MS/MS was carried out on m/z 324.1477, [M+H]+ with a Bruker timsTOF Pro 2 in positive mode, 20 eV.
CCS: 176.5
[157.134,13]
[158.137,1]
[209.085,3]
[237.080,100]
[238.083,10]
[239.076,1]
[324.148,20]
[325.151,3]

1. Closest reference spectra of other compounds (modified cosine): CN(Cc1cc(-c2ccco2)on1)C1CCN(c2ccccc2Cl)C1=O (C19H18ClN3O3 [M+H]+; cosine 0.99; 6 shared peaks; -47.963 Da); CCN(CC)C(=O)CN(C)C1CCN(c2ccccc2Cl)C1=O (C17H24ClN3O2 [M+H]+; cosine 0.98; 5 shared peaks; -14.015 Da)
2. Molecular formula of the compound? C16H22ClN3O2
3. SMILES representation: CC(C)NC(=O)CN(C)C1CCN(c2ccccc2Cl)C1=O
